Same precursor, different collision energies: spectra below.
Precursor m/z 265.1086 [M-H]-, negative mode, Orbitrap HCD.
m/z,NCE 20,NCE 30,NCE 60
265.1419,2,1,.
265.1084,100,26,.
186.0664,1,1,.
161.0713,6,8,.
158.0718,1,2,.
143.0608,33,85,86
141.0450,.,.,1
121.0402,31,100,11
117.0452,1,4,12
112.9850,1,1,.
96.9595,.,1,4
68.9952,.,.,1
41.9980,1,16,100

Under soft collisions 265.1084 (C15H13N4O-) leads; under hard collisions 41.9980 (CNO-) leads.
Question: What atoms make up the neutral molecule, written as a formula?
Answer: C15H14N4O
Question: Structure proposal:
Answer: CC(NC(=O)c1cccnc1)c1nc2ccccc2[nH]1
